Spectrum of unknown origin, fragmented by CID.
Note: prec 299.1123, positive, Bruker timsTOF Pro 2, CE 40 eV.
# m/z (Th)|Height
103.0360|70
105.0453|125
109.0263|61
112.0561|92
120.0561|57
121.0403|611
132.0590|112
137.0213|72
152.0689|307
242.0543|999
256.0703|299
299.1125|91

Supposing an [M+H]+ ion, M works out to 299.1123 - 1.0073 = 298.1050 Da.
Got 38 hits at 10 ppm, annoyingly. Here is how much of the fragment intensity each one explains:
C13H13F3N4O +2.9 ppm, 96%
C11H10N10O +3.8 ppm, 90%
C10H14N6O5 +8.2 ppm, 90%
For C13H13F3N4O, m/z 112.0561 corresponds to C6H7FN+; C11H10N10O offers no such fragment.
Assigned: C13H13F3N4O; ppm error +2.9; rings + double bonds 8.
Explained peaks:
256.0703 C11H9F3N3O+, loss of C2H5N
242.0543 C10H7F3N3O+, loss of C3H7N
152.0689 C6H9F3N+, loss of C7H5N3O
121.0403 C6H5N2O+, loss of C7H9F3N2
112.0561 C6H7FN+, loss of C7H7F2N3O
Parts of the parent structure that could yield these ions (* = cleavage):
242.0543 *C(c1nc(-c2ccncc2)no1)C(*)C(F)(F)F
152.0689 *C1CN(C)CC1C(F)(F)F
Result: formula C13H13F3N4O, SMILES CN1CC(c2nc(-c3ccncc3)no2)C(C(F)(F)F)C1
